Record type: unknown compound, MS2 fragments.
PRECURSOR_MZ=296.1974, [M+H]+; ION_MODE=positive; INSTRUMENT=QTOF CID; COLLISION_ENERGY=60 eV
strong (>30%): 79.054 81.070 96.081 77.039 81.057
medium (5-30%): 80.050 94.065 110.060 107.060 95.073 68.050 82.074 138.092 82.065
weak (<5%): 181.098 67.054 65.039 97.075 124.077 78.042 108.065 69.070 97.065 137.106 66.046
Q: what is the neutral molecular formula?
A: C15H25N3O3
Q: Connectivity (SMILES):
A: Cc1noc(C)c1C(C)CNC(=O)NC1(CCO)CCC1
